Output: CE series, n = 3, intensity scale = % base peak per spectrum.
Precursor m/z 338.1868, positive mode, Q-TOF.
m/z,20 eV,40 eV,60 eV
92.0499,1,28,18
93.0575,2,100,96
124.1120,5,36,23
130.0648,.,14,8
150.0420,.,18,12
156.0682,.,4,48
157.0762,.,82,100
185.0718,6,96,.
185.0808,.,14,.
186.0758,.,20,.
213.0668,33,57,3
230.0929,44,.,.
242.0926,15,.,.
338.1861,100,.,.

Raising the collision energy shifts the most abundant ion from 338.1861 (C20H24N3O2+) to 157.0762 (C10H9N2+).
- Give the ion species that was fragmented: [M+H]+
- Which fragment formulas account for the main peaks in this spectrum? 242.0926 C13H12N3O2+, 230.0929 C12H12N3O2+, 213.0668 C12H9N2O2+, 185.0718 C11H9N2O+, 157.0762 C10H9N2+, 156.0682 C10H8N2+, 150.0420 C7H6N2O2+, 124.1120 C8H14N+
- Based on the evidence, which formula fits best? C20H23N3O2
- Give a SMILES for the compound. O=C(NC1CC12CCCCC2)c1ncccc1OCc1ccncc1
- Record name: 3-[(pyridin-4-yl)methoxy]-N-{spiro[2.5]octan-1-yl}pyridine-2-carboxamide
